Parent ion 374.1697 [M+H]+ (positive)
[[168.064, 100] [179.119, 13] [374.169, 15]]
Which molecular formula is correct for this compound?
C17H22F3N3O3
Annotated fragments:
168.064 C6H9F3NO+
What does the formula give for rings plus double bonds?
7
Which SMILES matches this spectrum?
O=C(C1COCCN1CC(F)(F)F)N1CCN(c2ccc(O)cc2)CC1
Compound:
4-{4-[4-(2,2,2-trifluoroethyl)morpholine-3-carbonyl]piperazin-1-yl}phenol
Which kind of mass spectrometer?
Bruker timsTOF Pro 2
Which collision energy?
20 eV
Collision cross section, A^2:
185.1
